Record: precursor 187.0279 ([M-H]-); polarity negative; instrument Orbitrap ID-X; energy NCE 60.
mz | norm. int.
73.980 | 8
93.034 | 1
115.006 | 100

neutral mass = 188.0353
candidate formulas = C7H9ClN2O2 (-0.4 ppm), C6H9N2O3P (+0.5 ppm), C5H5FN4O3 (+3.2 ppm)
formula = C7H9ClN2O2
groups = carboxylic acid; pyrazole; aryl chloride
smiles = C(C)(C(=O)O)n1ncc(Cl)c1C
